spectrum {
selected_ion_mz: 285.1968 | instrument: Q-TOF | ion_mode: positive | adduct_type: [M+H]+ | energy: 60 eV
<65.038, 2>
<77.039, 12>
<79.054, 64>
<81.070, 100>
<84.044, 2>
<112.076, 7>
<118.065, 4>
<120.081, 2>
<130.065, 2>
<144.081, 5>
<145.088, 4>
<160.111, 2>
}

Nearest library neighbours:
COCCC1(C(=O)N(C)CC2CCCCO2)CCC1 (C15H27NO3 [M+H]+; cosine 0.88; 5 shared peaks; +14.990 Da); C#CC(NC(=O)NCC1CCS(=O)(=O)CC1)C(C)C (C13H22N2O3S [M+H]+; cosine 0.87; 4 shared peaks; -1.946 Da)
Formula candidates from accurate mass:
C18H24N2O (+2.3 ppm), C8H25FN8S (-4.1 ppm), C13H24F4N2 (+6.9 ppm), C11H21FN8 (+7.8 ppm); 11 CHNOPSFCl formulas within 10 ppm
What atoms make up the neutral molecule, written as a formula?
C18H24N2O
Which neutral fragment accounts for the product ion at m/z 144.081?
C8H15NO
Structural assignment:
CC(CNC(=O)C1CC=CCC1)N1CCc2ccccc21
